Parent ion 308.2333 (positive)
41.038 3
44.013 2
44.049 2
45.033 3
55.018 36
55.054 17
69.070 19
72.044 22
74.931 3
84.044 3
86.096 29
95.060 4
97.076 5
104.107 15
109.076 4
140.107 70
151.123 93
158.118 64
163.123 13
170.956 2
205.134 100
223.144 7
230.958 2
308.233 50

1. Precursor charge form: [M+H]+
2. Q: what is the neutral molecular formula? C17H29N3O2
3. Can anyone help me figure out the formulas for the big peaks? 205.134 C12H17N2O+, 158.118 C8H16NO2+, 151.123 C9H15N2+, 140.107 C8H14NO+, 55.018 C3H3O+
4. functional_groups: amide; alcohol; pyrazole
5. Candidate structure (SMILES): c1(C)nn(CCC(=O)NC(CO)C(C)C)c(C)c1CC(=C)C
6. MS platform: Orbitrap ID-X
7. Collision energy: NCE 20/30/60 merged
